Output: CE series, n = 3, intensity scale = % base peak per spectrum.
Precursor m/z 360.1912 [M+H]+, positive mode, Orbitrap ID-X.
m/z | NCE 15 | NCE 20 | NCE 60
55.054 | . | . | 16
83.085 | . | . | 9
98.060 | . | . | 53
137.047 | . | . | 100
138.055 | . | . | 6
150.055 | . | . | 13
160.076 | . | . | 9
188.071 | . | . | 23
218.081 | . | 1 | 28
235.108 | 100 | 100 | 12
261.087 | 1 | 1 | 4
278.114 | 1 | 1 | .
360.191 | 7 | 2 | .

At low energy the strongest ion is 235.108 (C12H15N2O3+), but at high energy 137.047 (C7H7NO2+) outgrows it.
Determine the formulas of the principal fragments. 235.108 C12H15N2O3+, 218.081 C12H12NO3+, 188.071 C11H10NO2+, 150.055 C8H8NO2+, 137.047 C7H7NO2+, 98.060 C5H8NO+, 55.054 C4H7+
Suggest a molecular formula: C19H25N3O4
Output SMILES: O=C(NCC1CC(=O)N(c2ccc3c(c2)OCO3)C1)NC1CCCCC1
